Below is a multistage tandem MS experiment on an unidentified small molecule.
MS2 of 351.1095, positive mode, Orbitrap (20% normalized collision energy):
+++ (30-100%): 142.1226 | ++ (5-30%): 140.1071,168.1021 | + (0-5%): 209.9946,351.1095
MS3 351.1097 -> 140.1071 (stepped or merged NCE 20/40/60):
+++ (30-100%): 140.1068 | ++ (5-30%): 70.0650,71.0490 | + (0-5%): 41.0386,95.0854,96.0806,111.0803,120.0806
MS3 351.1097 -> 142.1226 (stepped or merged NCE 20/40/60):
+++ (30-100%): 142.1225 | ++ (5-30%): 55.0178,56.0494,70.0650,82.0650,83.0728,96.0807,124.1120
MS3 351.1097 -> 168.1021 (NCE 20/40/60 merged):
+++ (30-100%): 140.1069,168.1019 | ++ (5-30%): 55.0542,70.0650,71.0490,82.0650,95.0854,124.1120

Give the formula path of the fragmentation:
C13H18F3N4O2S+ -(C5H4F3N3OS)-> C8H14NO+
C13H18F3N4O2S+ -(C5H2F3N3OS)-> C8H16NO+
C13H18F3N4O2S+ -(C4H4F3N3S)-> C9H14NO2+
1. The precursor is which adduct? [M+H]+
2. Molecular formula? C13H17F3N4O2S
3. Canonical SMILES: O=C(Nc1nnc(CC(F)(F)F)s1)N1CCCC1C1CCCO1
